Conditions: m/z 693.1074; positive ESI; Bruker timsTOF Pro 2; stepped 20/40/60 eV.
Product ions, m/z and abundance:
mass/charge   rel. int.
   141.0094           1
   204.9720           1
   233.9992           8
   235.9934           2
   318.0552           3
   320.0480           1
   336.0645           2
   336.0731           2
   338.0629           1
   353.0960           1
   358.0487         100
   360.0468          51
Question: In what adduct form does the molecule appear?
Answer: [2M+Na]+
Question: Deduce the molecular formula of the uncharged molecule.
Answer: C13H18ClNO5S
Question: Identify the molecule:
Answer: 2-[(2-chloro-5-methoxybenzenesulfonamido)methyl]-3-methylbutanoic acid
Question: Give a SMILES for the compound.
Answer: COc1ccc(Cl)c(S(=O)(=O)NCC(C(=O)O)C(C)C)c1
